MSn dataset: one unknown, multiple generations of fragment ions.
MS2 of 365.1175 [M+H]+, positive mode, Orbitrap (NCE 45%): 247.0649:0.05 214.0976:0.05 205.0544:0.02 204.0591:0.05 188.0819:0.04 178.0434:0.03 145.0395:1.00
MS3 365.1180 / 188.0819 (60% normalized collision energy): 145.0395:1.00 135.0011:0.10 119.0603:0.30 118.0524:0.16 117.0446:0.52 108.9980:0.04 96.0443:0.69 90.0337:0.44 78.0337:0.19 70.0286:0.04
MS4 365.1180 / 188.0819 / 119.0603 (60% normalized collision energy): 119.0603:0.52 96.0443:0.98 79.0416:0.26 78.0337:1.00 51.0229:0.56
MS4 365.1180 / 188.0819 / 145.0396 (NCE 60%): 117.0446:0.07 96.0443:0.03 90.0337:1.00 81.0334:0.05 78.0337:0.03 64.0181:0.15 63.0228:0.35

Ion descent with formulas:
C18H17N6OS+, minus C8H7N3S gives C10H10N3O+, minus C3H3NO gives C7H7N2+
C18H17N6OS+, minus C8H7N3S gives C10H10N3O+, minus C2H5N gives C8H5N2O+
FORMULA	C18H16N6OS
SMILES	O=C(c1cnc2ccccn12)N1CCN(c2ncnc3ccsc23)CC1
